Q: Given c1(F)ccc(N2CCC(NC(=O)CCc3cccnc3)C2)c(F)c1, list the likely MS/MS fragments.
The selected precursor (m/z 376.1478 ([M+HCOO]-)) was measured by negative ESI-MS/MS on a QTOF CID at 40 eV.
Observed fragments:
92.048 3 / 104.050 9 (C7H6N-) / 106.065 10 (C7H8N-) / 132.045 100 (C8H6NO-) / 142.049 8 (C7H6F2N-)
149.072 61 (C8H9N2O-) / 149.077 12 (C10H10F-) / 177.084 75 (C10H10FN2-) / 216.115 13 / 330.143 38 (C18H18F2N3O-)
331.145 24
